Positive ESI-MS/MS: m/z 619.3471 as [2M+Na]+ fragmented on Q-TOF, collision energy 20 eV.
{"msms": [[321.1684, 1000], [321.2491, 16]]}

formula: C17H22N4O
